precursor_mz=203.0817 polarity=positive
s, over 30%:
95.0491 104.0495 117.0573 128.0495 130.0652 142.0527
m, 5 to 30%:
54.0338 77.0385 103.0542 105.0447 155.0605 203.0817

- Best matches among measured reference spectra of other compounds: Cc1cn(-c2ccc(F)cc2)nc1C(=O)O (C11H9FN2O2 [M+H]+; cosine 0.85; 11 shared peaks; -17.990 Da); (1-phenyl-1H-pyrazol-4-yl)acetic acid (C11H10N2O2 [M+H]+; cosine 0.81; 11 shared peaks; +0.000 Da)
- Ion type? [M+H]+
- Give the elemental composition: C11H10N2O2
- Anything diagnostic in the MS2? 77.0385 = phenyl
- Structure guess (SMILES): Cc1cn(-c2ccccc2)nc1C(=O)O
- Chemical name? 4-methyl-1-phenyl-1H-pyrazole-3-carboxylic acid
- Instrument: Orbitrap ID-X
- Which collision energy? 60% (normalized)
